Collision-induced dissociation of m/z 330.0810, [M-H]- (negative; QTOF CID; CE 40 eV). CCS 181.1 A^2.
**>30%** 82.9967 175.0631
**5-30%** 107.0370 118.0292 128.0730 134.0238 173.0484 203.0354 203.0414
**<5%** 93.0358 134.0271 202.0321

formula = C17H17NO4S
smiles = COc1ccc(N(Cc2cccs2)C(=O)C2CC2C(=O)O)cc1
